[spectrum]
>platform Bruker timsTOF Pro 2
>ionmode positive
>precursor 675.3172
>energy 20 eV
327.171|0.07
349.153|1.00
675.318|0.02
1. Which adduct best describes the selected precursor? [2M+Na]+
2. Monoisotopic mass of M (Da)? 326.1630
3. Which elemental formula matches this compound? C19H22N2O3
4. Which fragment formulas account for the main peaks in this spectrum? 349.153 C19H22N2NaO3+
